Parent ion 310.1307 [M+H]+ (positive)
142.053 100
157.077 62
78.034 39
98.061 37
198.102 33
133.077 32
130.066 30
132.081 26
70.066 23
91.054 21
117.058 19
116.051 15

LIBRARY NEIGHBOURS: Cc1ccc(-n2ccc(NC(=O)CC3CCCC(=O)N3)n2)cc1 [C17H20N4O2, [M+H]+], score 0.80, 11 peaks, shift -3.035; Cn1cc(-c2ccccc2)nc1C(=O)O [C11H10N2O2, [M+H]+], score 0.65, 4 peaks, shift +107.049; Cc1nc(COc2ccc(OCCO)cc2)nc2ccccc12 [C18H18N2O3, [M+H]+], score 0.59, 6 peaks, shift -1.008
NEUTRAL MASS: 309.1226
FORMULA: C16H15N5O2
FRAGMENTS: 132.081 C9H10N+, 130.066 C9H8N+, 98.061 C5H8NO+
DIAGNOSTIC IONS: 91.054 = benzyl/tropylium
SMILES: O=C(c1ccc2nnnn2c1)N1CCOC(c2ccccc2)C1
INSTRUMENT: Bruker timsTOF Pro 2
COLLISION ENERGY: 60 eV
CCS: 175.6
